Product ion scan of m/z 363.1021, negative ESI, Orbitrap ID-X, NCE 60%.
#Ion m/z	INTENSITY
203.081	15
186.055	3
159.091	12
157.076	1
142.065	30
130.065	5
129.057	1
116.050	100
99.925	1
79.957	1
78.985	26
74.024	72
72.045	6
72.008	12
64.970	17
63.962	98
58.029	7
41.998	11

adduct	[M-H]-
neutral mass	364.1093
formula	C17H20N2O5S
precursor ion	C17H19N2O5S-
fragments	41.998 CNO-
smiles	O=C(CC1CCS(=O)(=O)C1)NC(Cc1c[nH]c2ccccc12)C(=O)O
